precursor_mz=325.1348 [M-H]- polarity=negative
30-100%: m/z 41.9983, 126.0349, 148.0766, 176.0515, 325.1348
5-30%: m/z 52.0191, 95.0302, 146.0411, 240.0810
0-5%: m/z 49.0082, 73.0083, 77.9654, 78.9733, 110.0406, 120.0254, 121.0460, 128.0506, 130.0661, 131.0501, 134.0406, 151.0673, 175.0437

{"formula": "C19H19FN2O2", "fragments": "176.0515 C10H7FNO-, 148.0766 C9H10NO-, 146.0411 C9H5FN-, 131.0501 C9H7O-, 126.0349 C9H4N-, 95.0302 C6H4F-, 52.0191 C3H2N-, 41.9983 CNO-", "groups": "amide, lactam, benzene ring, aryl fluoride", "smiles": "O=C(CCc1ccccc1)NC1CC(=O)N(c2ccc(F)cc2)C1", "instrument": "Orbitrap ID-X, MSn scans merged into one pseudo-MS2", "collision_energy": "merged NCE 20/30/40/60"}
